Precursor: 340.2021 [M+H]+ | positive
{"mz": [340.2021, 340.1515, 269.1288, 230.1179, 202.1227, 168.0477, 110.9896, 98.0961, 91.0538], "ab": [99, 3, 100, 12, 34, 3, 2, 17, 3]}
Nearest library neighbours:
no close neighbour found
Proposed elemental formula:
C20H25N3O2
Which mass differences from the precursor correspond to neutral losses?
C4H9N (pyrrolidine) to 269.1288
Fingerprint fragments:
91.0538 = benzyl/tropylium
What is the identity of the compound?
N-(4-ETHYLPHENYL)-6-OXO-1-[2-(PYRROLIDIN-1-YL)ETHYL]-1,6-DIHYDROPYRIDINE-3-CARBOXAMIDE
Molecular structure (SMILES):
CCc1ccc(NC(=O)c2ccc(=O)n(CCN3CCCC3)c2)cc1
Instrument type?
Orbitrap ID-X
Energy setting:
20% (normalized)
